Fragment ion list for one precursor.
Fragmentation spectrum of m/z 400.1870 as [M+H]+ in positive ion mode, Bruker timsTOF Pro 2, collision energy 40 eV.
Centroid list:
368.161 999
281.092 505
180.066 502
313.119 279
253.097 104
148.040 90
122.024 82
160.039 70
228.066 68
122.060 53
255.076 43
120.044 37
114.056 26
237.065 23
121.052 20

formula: C21H25N3O5
groups: amide, methoxy, benzene ring, pyridine, morpholine
name: 1-(2-methoxyethyl)-N-[2-methyl-3-(morpholine-4-carbonyl)phenyl]-6-oxo-1,6-dihydropyridine-3-carboxamide
smiles: COCCn1cc(C(=O)Nc2cccc(C(=O)N3CCOCC3)c2C)ccc1=O
